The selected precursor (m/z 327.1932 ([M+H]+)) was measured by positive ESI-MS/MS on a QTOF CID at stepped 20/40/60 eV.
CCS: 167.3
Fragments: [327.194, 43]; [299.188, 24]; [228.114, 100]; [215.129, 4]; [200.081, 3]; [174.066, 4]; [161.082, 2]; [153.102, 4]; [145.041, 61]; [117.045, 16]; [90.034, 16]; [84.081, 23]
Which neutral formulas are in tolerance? C17H22N6O (+1.3 ppm), C22H24F2 (+4.0 ppm), C19H28F2S (-6.3 ppm); 33 CHNOPSFCl formulas within 10 ppm. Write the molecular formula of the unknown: C17H22N6O. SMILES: O=C(c1ccccc1-n1cnnn1)N1CCCC(N2CCCC2)C1. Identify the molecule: 3-(pyrrolidin-1-yl)-1-[2-(1H-1,2,3,4-tetrazol-1-yl)benzoyl]piperidine.
